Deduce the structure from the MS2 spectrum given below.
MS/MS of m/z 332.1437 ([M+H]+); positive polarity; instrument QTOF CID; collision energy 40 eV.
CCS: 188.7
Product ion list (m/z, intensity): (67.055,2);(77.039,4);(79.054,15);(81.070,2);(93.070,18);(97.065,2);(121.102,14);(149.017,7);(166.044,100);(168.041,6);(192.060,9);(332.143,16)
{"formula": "C17H21N3O2S", "smiles": "C1CC(C(=O)O)CCC12CC(Nc1ncnc3sc(C)cc13)C2"}
